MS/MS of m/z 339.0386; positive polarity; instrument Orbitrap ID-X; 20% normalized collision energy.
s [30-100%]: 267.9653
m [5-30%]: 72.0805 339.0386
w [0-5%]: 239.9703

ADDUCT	[M+H]+
FORMULA	C15H15ClN2OS2
PRECURSOR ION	C15H16ClN2OS2+
SMILES	O=C(CSc1nc(-c2ccc(Cl)cc2)cs1)N1CCCC1
NAME	2-[4-(4-Chloro-phenyl)-thiazol-2-ylsulfanyl]-1-(pyrrolidin-1-yl)-ethanone
